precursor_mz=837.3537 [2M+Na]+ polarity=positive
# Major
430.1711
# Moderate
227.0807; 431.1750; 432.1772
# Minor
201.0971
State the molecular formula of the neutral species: C21H24F3N3O2
Molecule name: N-methyl-3-phenyl-2-[({1-[4-(trifluoromethyl)phenyl]propan-2-yl}carbamoyl)amino]propanamide
In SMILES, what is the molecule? CNC(=O)C(Cc1ccccc1)NC(=O)NC(C)Cc1ccc(C(F)(F)F)cc1
MS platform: Bruker timsTOF Pro 2
Which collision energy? 60 eV
CCS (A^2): 276.9
